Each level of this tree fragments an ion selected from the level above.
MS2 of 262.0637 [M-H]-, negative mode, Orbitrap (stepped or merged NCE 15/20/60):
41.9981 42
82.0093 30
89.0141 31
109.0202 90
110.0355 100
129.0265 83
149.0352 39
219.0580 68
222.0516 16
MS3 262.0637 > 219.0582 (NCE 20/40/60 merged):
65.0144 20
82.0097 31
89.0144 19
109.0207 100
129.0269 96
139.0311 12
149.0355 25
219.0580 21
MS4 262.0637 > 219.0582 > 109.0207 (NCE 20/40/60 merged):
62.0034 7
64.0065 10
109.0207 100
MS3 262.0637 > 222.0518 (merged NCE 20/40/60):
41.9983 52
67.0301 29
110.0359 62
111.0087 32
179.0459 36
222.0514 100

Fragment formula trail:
C9H10F2N3O4- -(CHNO)-> C8H9F2N2O3-
C9H10F2N3O4- -(F2H2)-> C9H8N3O4-
FORMULA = C9H11F2N3O4
CLASS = Pyrimidine nucleosides / Pyrimidine 2-deoxyribonucleosides
SMILES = Nc1ccn(C2OC(CO)C(O)C2(F)F)c(=O)n1
NAME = gemcitabine
MAIN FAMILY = Trichocomaceae
